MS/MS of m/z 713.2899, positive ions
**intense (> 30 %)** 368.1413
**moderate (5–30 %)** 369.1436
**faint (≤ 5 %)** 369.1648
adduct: [2M+Na]+
neutral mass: 345.1511
formula: C18H23N3O2S
instrument: Bruker timsTOF Pro 2
collision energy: stepped 20/40/60 eV
ccs: 281.4
